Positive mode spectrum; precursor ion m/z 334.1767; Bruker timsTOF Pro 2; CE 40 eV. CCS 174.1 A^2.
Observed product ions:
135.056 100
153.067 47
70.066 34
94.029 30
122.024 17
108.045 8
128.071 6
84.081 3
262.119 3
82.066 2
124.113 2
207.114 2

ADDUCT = [M+H]+
FORMULA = C17H23N3O4
GROUPS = amide, pyridine, pyrrolidine
SMILES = CNC(=O)c1cc(OC2CCN(C(=O)COCC3CC3)C2)ccn1
NAME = 4-({1-[2-(cyclopropylmethoxy)acetyl]pyrrolidin-3-yl}oxy)-N-methylpyridine-2-carboxamide
